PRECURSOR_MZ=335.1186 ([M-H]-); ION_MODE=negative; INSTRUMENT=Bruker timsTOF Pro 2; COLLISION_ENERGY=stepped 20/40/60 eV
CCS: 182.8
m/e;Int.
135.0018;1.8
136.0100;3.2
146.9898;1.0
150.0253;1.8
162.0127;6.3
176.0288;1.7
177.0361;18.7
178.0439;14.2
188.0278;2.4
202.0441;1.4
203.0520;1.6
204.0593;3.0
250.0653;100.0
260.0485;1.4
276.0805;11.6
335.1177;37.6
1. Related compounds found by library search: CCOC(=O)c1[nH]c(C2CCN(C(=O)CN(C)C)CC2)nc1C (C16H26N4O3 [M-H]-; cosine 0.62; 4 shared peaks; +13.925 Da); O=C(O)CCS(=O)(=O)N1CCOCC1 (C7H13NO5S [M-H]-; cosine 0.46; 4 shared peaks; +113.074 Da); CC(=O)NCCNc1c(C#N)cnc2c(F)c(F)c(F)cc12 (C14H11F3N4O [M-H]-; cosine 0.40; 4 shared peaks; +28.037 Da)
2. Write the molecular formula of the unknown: C15H20N4O3S
3. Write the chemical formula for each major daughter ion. 276.0805 C13H14N3O2S-, 250.0653 C11H12N3O2S-, 178.0439 C8H8N3S-
4. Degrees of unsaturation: 8
5. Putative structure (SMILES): n1c(C)nc(NC(C)CC(N)=O)c2c(C)c(C(=O)OCC)sc12
